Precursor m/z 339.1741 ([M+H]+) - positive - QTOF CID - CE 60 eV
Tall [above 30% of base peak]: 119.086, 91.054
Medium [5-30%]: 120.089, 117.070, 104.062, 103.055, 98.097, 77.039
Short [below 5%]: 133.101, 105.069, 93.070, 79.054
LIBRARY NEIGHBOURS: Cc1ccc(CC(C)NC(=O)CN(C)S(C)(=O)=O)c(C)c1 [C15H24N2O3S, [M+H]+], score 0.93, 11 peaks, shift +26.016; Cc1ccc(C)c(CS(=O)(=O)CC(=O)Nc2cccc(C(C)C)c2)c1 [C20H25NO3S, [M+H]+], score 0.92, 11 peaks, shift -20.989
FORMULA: C17H26N2O3S
SMILES: Cc1ccc(CCC(=O)N2CCC(CS(N)(=O)=O)CC2)c(C)c1
NAME: {1-[3-(2,4-dimethylphenyl)propanoyl]piperidin-4-yl}methanesulfonamide
